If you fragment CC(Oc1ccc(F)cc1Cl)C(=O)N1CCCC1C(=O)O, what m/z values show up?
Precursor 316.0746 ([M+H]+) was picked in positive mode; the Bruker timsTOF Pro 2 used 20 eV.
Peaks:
# +++ [> 30 %]
142.087 [C7H12NO2+],171.090 [C8H13NO3+],173.017 [C8H7ClFO+],242.076 [C12H14ClFNO+],270.071 [C13H14ClFNO2+],316.076 [C14H16ClFNO4+]
# ++ [5–30 %]
70.067 [C4H8N+],116.072 [C5H10NO2+],124.076,170.082
# + [≤ 5 %]
125.084 [C7H11NO+],153.079 [C8H11NO2+]
